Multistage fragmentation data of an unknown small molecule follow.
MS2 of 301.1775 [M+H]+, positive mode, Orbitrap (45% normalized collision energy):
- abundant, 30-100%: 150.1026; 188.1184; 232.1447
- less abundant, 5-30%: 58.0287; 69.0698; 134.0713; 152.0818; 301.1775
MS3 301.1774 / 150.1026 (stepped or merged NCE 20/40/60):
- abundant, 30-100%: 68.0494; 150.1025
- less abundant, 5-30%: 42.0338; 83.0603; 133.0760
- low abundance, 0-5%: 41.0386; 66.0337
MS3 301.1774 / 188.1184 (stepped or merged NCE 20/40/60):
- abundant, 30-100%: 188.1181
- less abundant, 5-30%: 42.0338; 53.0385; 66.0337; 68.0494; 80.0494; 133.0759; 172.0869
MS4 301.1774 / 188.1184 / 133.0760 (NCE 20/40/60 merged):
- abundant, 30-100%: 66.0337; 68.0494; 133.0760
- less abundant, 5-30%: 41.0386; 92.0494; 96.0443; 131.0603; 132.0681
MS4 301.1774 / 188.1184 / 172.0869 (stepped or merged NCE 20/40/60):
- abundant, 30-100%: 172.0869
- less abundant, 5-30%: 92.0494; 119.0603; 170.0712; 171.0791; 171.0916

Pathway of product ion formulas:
C15H21N6O+, minus C7H9N3O gives C8H12N3+
C15H21N6O+, minus C4H7N3O gives C11H14N3+, minus C3H5N gives C8H9N2+
C15H21N6O+, minus C4H7N3O gives C11H14N3+, minus CH4 gives C10H10N3+
1. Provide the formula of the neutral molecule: C15H20N6O
2. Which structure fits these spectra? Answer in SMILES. C1(c2ncn[nH]2)CCC(CNc2cc(C)nc(C3CC3)n2)O1
